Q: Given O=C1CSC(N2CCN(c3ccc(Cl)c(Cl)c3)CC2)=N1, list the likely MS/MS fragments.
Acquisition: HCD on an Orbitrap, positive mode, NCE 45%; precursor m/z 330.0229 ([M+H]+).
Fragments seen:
abundant [30-100%]: m/z 115.032 [C4H7N2S+] / 143.027 [C5H7N2OS+] / 153.034 / 188.003 [C8H8Cl2N+]
less abundant [5-30%]: m/z 88.022 / 169.043 [C7H9N2OS+] / 171.972 [C7H4Cl2N+] / 330.023 [C13H14Cl2N3OS+]
